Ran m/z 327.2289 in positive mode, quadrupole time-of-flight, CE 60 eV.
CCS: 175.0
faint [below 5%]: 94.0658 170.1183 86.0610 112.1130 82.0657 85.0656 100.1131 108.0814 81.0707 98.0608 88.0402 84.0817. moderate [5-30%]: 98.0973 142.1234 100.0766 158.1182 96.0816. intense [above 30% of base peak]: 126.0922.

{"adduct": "[M+H]+", "neutral_mass": "326.2206", "formula": "C17H30N2O4", "diagnostic_ions": "100.0766 = methylene-morpholinium", "smiles": "C1CCC(C)N(C(=O)COC(=O)CCCCN2CCOCC2)C1", "name": "2-(2-methylpiperidin-1-yl)-2-oxoethyl 5-(morpholin-4-yl)pentanoate"}
